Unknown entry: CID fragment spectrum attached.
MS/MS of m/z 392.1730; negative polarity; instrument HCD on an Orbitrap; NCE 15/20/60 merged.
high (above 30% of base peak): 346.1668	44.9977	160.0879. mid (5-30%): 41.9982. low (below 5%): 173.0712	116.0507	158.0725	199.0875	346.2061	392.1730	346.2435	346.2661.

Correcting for [M+HCOO]-, the parent compound comes out at 392.1730 - 44.9982 = 347.1748 Da.
Even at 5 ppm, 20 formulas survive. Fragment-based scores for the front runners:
C12H23ClFN9 -0.3 ppm, 97%
C20H21N5O +0.5 ppm, 99%
C12H25N7O3S +2.4 ppm, 97%
C17H22FN5O2 -2.8 ppm, 99%
C15H21F4N5 +4.3 ppm, 98%
Same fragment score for C20H21N5O and C17H22FN5O2; reported formula C20H21N5O (error +0.5 ppm, RDBE 13).
Interpretation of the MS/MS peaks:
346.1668 C20H20N5O-, loss of formic acid from the adduct (CH2O2)
160.0879 C9H10N3-, loss of C12H12N2O3
41.9982 CNO-, loss of C20H22N4O2; cyanate
Likely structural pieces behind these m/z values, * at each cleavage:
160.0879 *CCc1cnc2cc(C)nn2c1
Output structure Cc1cc2ncc(CCCNC(=O)Cn3ccc4ccccc43)cn2n1, formula C20H21N5O.
